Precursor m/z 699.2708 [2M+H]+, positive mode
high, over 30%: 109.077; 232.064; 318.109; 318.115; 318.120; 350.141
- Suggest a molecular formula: C16H20ClN5O2
- Write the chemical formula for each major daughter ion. 232.064 C12H11ClN3+; 109.077 C6H9N2+
- Structural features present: methoxy; nitrile; urea; pyridine; piperidine; aryl chloride
- Best-matching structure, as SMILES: COCCN1C(=O)NC2CN(c3ncc(Cl)c(C)c3C#N)CCC21
- MS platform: Bruker timsTOF Pro 2
- Energy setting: 60 eV
- Collision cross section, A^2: 236.7
